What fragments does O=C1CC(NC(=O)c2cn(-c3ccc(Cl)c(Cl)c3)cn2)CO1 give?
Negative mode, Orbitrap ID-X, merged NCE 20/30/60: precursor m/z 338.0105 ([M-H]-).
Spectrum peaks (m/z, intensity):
INTENSE (30-100%): 159.9721, 210.9833 [C9H5Cl2N2-], 253.9888 [C10H6Cl2N3O-] | MODERATE (5-30%): 41.9981 [CNO-], 50.0031 [C3N-], 83.0133 [C4H3O2-], 208.9669 [C9H3Cl2N2-], 235.9789 [C10H4Cl2N3-], 294.0201 [C13H10Cl2N3O-], 338.0096 [C14H10Cl2N3O3-] | FAINT (0-5%): 183.9715
